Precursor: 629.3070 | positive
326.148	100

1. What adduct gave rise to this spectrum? [2M+Na]+
2. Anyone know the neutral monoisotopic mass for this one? 303.1583
3. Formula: C16H21N3O3
4. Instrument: Bruker timsTOF Pro 2
5. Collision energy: 20 eV
6. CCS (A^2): 242.7
